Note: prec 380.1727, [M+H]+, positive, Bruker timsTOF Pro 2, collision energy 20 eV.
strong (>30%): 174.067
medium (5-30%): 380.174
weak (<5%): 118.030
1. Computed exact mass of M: 379.1644
2. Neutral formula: C20H21N5O3
3. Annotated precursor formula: C20H22N5O3+
4. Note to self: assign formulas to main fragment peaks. 174.067 C9H8N3O+, 118.030 C7H4NO+
5. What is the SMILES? CCn1nnc2cc(C(=O)N3CC(C(=O)N(C)C)Oc4ccccc43)ccc21
